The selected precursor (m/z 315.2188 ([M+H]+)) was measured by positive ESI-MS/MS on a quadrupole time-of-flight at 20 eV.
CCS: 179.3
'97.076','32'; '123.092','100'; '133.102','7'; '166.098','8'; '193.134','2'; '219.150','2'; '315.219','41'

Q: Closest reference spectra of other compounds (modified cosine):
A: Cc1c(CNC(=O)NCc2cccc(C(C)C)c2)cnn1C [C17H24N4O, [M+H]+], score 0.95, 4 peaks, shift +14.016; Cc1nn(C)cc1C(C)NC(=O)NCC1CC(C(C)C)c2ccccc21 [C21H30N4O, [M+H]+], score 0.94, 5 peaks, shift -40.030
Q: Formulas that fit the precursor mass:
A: C18H26N4O (+2.7 ppm), C8H27FN10S (-3.1 ppm), C8H24F2N10O (+4.0 ppm), C12H28F2N4O3 (-4.5 ppm), C13H26F4N4 (+6.9 ppm); 13 CHNOPSFCl formulas within 10 ppm
Q: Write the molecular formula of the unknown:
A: C18H26N4O
Q: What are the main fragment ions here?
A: 166.098 C8H12N3O+, 123.092 C7H11N2+, 97.076 C5H9N2+
Q: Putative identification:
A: 3-[1-(1,3-dimethyl-1H-pyrazol-4-yl)ethyl]-1-[1-(3,5-dimethylphenyl)ethyl]urea
Q: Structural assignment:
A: Cc1cc(C)cc(C(C)NC(=O)NC(C)c2cn(C)nc2C)c1
